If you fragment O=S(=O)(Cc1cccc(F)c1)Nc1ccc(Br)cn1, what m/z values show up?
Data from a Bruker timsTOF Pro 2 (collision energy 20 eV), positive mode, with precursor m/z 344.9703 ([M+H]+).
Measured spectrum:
109.045 <100> | 202.091 <3> | 218.922 <18> | 281.010 <24> | 344.972 <14>
CCS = 158.8
